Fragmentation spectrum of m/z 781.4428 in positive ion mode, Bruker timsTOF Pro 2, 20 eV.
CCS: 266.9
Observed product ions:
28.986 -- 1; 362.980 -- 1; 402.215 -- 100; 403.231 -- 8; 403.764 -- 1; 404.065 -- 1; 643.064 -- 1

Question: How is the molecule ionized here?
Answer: [2M+Na]+
Question: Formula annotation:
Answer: C23H29N3O2
Question: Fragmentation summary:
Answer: 402.215 C23H29N3NaO2+
